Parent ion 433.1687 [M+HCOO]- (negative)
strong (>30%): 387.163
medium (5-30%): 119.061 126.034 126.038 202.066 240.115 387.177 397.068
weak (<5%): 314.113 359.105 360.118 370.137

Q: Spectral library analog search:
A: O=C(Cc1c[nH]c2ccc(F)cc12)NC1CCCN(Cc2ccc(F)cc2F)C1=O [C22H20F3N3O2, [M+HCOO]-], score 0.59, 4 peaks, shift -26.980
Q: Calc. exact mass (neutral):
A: 388.1711
Q: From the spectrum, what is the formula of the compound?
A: C20H22F2N4O2
Q: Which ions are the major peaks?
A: 387.163 C20H21F2N4O2-, 370.137 C20H18F2N3O2-, 119.061 C7H7N2-
Q: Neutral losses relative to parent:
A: CH2O2 (formic acid from the adduct) to 387.163
Q: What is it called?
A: N-{1-[(2,4-difluorophenyl)methyl]-2-oxopiperidin-3-yl}-4H,5H,6H,7H-pyrazolo[1,5-a]pyridine-3-carboxamide
Q: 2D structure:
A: c1nn2c(c1C(=O)NC1CCCN(Cc3ccc(F)cc3F)C1=O)CCCC2
Q: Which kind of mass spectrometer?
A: Bruker timsTOF Pro 2
Q: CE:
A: 20/40/60 eV combined
Q: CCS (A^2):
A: 200.2
